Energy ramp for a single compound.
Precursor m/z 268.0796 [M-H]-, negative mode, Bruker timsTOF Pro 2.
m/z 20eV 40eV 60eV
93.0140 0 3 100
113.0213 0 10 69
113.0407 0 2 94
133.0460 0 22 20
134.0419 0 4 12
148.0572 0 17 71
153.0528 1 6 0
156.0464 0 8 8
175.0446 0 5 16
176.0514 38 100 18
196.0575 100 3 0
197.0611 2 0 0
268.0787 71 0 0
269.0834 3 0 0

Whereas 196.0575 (C10H8F2NO-) is the most intense fragment under gentle conditions, 93.0140 (C6H2F-) prevails under harsh ones.
{"fragments": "196.0575 C10H8F2NO-; 176.0514 C10H7FNO-; 148.0572 C9H7FN-; 133.0460 C9H6F-; 113.0213 C6H3F2-; 93.0140 C6H2F-", "formula": "C13H13F2NO3", "smiles": "O=C(O)CCNC(=O)C1CC1c1cc(F)ccc1F"}
